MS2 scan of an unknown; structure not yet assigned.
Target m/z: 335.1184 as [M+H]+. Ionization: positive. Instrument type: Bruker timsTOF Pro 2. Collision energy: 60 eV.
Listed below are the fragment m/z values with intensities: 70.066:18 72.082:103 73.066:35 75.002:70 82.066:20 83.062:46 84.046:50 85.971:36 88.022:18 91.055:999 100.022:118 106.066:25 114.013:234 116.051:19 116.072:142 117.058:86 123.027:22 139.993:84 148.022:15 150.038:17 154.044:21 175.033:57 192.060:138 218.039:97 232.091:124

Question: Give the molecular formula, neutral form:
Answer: C15H18N4O3S
Question: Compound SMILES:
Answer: COC(=O)NC(C)(C)C(=O)Nc1nnc(Cc2ccccc2)s1
